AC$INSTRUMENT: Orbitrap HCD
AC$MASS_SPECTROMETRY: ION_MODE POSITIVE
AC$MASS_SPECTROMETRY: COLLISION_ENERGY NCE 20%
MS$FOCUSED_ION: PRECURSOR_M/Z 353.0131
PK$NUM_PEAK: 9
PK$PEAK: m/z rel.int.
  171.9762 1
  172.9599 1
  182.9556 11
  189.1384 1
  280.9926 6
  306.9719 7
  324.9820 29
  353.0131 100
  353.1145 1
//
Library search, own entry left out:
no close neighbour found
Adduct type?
[M+H]+
Molecular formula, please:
C14H13BrN2O4
Putative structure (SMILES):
CCOC(=O)c1nn(-c2cccc(Br)c2)c(=O)cc1OC
